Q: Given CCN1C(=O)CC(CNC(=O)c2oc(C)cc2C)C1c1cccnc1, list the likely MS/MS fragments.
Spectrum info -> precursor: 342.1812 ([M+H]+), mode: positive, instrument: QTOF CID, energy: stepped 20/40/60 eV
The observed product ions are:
tall (over 30%):
123.0452 [C7H7O2+] 342.1816 [C19H24N3O3+]
medium (5 to 30%):
191.1189 [C11H15N2O+] 246.1251 [C13H16N3O2+]
short (up to 5%):
97.0661 [C6H9O+] 118.0663 [C8H8N+]
CCS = 189.6
